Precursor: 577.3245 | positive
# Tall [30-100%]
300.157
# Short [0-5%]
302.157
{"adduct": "[2M+Na]+", "formula": "C16H23NO3", "instrument": "Bruker timsTOF Pro 2", "collision_energy": "20 eV", "ccs": "251.5"}
